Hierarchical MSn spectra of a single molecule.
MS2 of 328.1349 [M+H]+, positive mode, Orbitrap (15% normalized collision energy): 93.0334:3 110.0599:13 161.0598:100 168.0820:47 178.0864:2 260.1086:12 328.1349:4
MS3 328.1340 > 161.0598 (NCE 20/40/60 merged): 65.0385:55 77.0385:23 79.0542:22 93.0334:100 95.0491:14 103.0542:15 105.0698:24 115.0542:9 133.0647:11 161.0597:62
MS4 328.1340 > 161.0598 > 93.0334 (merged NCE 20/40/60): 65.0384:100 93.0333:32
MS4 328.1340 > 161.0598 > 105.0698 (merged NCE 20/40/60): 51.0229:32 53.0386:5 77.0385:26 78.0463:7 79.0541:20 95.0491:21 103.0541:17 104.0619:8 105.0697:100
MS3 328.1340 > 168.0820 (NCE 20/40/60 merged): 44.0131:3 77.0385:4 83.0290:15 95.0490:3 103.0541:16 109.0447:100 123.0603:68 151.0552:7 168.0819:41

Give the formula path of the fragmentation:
C19H19FNO3+ -(C9H10FNO)-> C10H9O2+ -(C4H4O)-> C6H5O+
C19H19FNO3+ -(C9H10FNO)-> C10H9O2+ -(C2O2)-> C8H9+
C19H19FNO3+ -(C10H8O2)-> C9H11FNO+
So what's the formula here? C19H18FNO3. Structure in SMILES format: O=C(CCc1ccccc1F)NCC(c1ccco1)c1ccco1.
